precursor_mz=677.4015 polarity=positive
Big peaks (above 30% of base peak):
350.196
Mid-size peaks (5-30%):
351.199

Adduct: [2M+Na]+
Formula: C18H25N5O
Precursor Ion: C36H50N10NaO2+
Fragments: 350.196 C18H25N5NaO+
Instrument: Bruker timsTOF Pro 2
Collision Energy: 20 eV
Ccs: 256.7
